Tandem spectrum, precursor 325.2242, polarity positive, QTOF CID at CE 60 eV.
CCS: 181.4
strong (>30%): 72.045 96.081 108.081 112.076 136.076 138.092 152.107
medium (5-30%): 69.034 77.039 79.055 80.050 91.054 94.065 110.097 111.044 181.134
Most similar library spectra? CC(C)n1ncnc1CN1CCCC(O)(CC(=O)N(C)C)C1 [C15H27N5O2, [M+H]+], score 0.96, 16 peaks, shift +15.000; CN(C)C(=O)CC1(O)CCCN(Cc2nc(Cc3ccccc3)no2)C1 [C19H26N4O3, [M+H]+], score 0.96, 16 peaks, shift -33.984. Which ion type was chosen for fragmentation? [M+H]+. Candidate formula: C16H28N4O3. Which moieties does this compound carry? amide; alcohol; tertiary amine; piperidine. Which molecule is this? 2-(3-hydroxy-1-{[3-(2-methylpropyl)-1,2,4-oxadiazol-5-yl]methyl}piperidin-3-yl)-N,N-dimethylacetamide. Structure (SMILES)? CC(C)Cc1noc(CN2CCCC(O)(CC(=O)N(C)C)C2)n1.
